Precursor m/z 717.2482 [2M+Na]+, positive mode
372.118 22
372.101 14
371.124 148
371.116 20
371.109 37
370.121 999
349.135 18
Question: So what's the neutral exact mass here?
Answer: 347.1304
Question: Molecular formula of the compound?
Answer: C17H21N3O3S
Question: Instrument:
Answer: Bruker timsTOF Pro 2
Question: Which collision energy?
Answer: 20 eV
Question: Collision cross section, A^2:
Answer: 251.7
